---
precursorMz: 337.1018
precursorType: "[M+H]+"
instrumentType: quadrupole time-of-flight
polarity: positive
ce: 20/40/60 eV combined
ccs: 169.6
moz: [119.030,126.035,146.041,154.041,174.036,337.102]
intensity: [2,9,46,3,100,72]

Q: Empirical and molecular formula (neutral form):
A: C16H17FN2O3S
Q: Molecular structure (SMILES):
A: c1cnc2c(C(=O)N3CCC(C)S(=O)(=O)CC3)cc(F)cc2c1
Q: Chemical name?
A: 4-(6-fluoroquinoline-8-carbonyl)-7-methyl-1lambda6,4-thiazepane-1,1-dione
